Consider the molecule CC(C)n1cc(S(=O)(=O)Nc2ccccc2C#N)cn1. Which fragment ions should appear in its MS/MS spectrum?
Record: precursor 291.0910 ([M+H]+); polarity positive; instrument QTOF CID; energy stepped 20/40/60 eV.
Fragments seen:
major: 130.9919 [C3H3N2O2S+], 249.0450 [C10H9N4O2S+] | moderate: 69.0460 [C3H5N2+], 90.0348 [C6H4N+], 117.0458 [C7H5N2+], 291.0930 [C13H15N4O2S+] | minor: 119.0609 [C7H7N2+], 129.0456, 173.0386 [C6H9N2O2S+], 181.0071 [C7H5N2O2S+]
